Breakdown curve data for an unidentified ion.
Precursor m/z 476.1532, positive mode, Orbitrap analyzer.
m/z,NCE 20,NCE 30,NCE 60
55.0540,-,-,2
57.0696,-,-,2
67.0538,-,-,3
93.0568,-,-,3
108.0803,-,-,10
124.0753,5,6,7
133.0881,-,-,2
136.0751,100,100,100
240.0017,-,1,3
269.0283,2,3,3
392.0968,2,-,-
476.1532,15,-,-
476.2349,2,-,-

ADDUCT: [M+H]+
FRAGMENTS: 136.0751 C8H10NO+
FORMULA: C23H30BrN3O3
SMILES: Cc1c(C(=O)NCc2c(C)cc(C)[nH]c2=O)cc(Br)cc1N(CC)C1CCOCC1
